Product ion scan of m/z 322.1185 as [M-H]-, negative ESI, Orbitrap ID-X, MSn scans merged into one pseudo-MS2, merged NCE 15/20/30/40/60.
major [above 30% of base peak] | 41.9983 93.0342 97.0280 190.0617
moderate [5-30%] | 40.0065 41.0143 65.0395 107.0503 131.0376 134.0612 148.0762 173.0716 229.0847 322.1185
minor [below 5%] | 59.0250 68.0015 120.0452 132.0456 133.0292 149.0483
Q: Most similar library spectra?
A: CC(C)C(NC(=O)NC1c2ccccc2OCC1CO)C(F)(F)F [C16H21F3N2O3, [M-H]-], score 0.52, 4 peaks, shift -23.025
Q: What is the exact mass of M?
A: 323.1270
Q: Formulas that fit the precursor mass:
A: C15H21ClF3NO (-1.9 ppm), C10H18F5N3O3 (-3.3 ppm), C18H17N3O3 (-3.8 ppm), C11H22F4NO3P (-4.8 ppm); 21 CHNOPSFCl formulas within 5 ppm
Q: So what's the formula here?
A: C18H17N3O3
Q: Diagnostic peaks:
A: 41.9983 = cyanate
Q: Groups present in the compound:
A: amide, benzene ring
Q: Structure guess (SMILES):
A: O=C(CCc1ccccc1)Nc1nnc(COc2ccccc2)o1
